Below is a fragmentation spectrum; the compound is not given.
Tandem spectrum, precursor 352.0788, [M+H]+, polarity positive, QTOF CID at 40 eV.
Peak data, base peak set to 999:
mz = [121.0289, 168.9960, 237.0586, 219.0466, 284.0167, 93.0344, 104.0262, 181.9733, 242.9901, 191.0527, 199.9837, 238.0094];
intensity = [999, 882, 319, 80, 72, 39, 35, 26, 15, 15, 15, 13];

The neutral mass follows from [M+H]+ as 352.0788 - 1.0073 = 351.0715 Da.
Elemental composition C15H17N3O3S2 (+1.1 ppm, RDBE 9), picked from 108 formulas within 10 ppm.
Fragment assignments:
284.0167 C10H10N3O3S2+, loss of C5H8
237.0586 C12H13O3S+, loss of C3H5N3S
219.0466 C12H11O2S+, loss of C3H7N3OS
168.9960 C7H5O3S+, loss of C8H13N3S
Each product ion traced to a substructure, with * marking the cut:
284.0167 *S(=O)(=O)c1ccc(C(=O)Nc2nc(C)ns2)cc1
237.0586 *C(=O)c1ccc(S(=O)(=O)C2CCCC2)cc1
168.9960 *C(=O)c1ccc(S(*)(=O)=O)cc1
The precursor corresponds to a C15H17N3O3S2 species with structure Cc1nsc(NC(=O)c2ccc(S(=O)(=O)C3CCCC3)cc2)n1.
